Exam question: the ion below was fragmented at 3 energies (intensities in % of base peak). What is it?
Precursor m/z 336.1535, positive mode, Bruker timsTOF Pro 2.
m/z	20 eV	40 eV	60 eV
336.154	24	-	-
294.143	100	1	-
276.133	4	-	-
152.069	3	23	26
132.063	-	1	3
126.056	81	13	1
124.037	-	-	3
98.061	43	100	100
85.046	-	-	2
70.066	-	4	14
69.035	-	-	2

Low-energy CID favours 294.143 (C12H19F3N3O2+), whereas high-energy CID favours 98.061 (C5H8NO+).
Question: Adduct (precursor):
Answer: [M+H]+
Question: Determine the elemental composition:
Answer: C14H20F3N3O3
Question: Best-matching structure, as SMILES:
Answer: CC(=O)N1CC(NC(=O)CN2CCCC2=O)CCC1C(F)(F)F
